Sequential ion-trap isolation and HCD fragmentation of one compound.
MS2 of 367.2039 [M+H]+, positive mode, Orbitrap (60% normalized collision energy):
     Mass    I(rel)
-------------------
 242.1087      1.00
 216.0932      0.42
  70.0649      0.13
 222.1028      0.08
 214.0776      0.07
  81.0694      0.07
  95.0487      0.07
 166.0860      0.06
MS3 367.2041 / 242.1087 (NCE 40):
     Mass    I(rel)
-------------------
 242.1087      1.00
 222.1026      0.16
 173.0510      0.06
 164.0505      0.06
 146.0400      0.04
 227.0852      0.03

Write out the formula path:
C20H24FN6+, minus C6H11N3 gives C14H13FN3+
- From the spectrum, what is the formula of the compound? C20H23FN6
- Proper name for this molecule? 5-fluoro-4-{4-[2-(4-methyl-1H-pyrazol-1-yl)ethyl]piperazin-1-yl}-6-phenylpyrimidine
- Top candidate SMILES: Cc1cnn(CCN2CCN(c3ncnc(-c4ccccc4)c3F)CC2)c1
